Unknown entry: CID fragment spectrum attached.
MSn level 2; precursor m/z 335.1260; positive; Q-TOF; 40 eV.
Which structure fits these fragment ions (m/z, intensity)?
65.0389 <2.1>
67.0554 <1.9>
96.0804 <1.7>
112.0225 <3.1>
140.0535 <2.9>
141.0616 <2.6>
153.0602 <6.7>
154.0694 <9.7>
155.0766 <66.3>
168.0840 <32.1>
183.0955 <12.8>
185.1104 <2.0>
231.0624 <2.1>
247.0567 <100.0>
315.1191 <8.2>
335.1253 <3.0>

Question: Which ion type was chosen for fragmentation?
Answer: [M+H]+
Question: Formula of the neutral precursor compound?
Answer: C14H23FN2O2S2
Question: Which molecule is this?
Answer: N-[2-(4-tert-butyl-1,3-thiazol-2-yl)ethyl]-1-(1-fluorocyclobutyl)methanesulfonamide
Question: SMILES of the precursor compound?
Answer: C1(F)(CS(=O)(=O)NCCc2nc(C(C)(C)C)cs2)CCC1
